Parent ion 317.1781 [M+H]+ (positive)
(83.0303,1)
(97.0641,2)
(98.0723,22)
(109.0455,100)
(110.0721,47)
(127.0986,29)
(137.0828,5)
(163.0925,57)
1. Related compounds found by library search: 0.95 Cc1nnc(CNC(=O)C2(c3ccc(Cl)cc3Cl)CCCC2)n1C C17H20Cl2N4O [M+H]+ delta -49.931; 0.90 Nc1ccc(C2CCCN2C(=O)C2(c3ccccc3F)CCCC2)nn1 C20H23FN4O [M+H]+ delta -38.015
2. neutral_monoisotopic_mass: 316.1699
3. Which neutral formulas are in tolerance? C17H21FN4O (+2.8 ppm), C12H24N6O2S (+8.5 ppm), C11H26ClFN4O3 (+9.7 ppm); 24 CHNOPSFCl formulas within 10 ppm
4. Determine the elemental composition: C17H21FN4O
5. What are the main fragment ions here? 163.0925 C11H12F+; 127.0986 C5H11N4+; 109.0455 C7H6F+; 98.0723 C4H8N3+
6. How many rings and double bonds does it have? 9
7. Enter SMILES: Cn1cnnc1CCNC(=O)C1(c2ccc(F)cc2)CCCC1
8. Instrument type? Bruker timsTOF Pro 2
9. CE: 40 eV
10. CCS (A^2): 176.8
